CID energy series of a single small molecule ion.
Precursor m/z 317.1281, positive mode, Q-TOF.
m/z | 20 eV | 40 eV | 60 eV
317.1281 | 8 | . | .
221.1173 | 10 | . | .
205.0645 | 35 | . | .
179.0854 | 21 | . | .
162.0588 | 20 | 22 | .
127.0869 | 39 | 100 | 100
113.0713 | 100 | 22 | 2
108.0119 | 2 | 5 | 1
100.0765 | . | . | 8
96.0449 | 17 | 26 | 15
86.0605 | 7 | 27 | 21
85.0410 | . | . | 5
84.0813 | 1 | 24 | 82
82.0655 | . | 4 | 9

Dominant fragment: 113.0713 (C5H9N2O+) at low energy, 127.0869 (C6H11N2O+) at high energy.
1. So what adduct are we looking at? [M+H]+
2. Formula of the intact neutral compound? C12H20N4O4S
3. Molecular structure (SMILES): Cc1noc(C)c1NC(=O)NCC1CCCN1S(C)(=O)=O
